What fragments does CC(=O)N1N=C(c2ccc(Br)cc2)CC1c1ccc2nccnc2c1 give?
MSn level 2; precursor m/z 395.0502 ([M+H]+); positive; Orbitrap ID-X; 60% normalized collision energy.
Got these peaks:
strong (>30%): 209.0163
medium (5-30%): 131.0602 [C8H7N2+] 144.0681 [C9H8N2+] 155.0601 [C10H7N2+] 172.0868 [C10H10N3+] 181.9597 [C7H5BrN+] 196.9708 [C7H6BrN2+] 222.9864 [C9H8BrN2+] 256.0868 [C17H10N3+]
weak (<5%): 257.0945
